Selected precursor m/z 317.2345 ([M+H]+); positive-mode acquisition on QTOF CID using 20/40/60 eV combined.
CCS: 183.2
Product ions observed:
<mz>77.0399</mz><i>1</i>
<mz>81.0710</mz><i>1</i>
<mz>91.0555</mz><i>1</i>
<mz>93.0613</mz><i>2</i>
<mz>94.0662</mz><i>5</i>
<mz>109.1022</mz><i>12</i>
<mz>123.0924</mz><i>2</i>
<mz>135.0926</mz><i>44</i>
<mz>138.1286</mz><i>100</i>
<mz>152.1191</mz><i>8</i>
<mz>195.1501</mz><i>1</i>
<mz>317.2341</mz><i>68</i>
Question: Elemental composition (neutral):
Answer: C18H28N4O
Question: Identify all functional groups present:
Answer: amide; secondary amine; piperidine; pyrazole
Question: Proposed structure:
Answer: Cn1nc(C2CC2)cc1CNC(=O)C1NCCC2CCCCC21
Question: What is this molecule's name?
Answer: N-[(3-cyclopropyl-1-methyl-1H-pyrazol-5-yl)methyl]-decahydroisoquinoline-1-carboxamide
